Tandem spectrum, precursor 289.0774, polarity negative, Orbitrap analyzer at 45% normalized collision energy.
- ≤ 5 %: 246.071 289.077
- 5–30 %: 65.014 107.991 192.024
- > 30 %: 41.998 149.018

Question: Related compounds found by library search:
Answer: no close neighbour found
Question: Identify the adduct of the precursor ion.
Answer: [M-H]-
Question: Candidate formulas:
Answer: C8H9F3N8O (-1.6 ppm), C12H19ClN2O2S (-3.1 ppm), C13H14N4O2S (+3.2 ppm), C9H19FO7S (+3.9 ppm); 25 CHNOPSFCl formulas within 5 ppm
Question: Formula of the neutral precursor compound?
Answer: C13H14N4O2S
Question: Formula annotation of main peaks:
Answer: 192.024 C8H6N3OS-; 149.018 C7H5N2S-; 65.014 C3HN2-; 41.998 CNO-
Question: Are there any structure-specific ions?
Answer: 41.998 = cyanate
Question: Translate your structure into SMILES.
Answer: NC(=O)C1CCN(C(=O)c2cc(-c3cccs3)[nH]n2)C1
Question: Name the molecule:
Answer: 1-[3-(thiophen-2-yl)-1H-pyrazole-5-carbonyl]pyrrolidine-3-carboxamide
